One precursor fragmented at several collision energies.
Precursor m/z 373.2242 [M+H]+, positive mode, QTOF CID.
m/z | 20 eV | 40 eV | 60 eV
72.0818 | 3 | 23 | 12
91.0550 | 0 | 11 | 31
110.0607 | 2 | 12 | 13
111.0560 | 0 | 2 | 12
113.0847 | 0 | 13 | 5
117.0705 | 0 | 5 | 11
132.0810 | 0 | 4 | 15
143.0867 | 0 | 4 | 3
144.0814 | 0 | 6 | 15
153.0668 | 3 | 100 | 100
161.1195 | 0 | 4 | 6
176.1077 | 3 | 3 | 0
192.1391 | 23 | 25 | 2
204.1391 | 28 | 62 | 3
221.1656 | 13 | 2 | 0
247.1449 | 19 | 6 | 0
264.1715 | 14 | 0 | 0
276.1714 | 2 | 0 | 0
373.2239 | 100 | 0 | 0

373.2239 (C20H29N4O3+) rules the low-energy spectrum, and 153.0668 (C7H9N2O2+) rules the high-energy one.
Question: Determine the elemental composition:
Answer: C20H28N4O3
Question: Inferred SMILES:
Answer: CCN1CCOC(CNC(=O)NCc2c(C)noc2C)C1c1ccccc1
